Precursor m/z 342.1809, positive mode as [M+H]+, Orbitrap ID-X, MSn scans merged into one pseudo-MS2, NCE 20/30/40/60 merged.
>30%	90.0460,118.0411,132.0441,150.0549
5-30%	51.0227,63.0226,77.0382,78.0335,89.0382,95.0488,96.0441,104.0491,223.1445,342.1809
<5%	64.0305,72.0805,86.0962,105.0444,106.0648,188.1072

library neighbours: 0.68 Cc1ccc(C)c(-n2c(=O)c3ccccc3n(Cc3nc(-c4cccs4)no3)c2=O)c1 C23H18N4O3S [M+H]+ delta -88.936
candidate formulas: C19H23N3O3 (-0.9 ppm), C14H32ClN3S2 (+2.9 ppm), C14H26F3N3OS (-3.6 ppm); 20 CHNOPSFCl formulas within 5 ppm
formula: C19H23N3O3
precursor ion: C19H24N3O3+
fragments: 150.0549 C8H8NO2+; 132.0441 C8H6NO+; 118.0411 C8H6O+
diagnostic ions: 77.0382 = phenyl
smiles: C(=O)(NO)c1ccc(CN(CCCC)C(=O)Nc2ccccc2)cc1
name: Nexturastat A
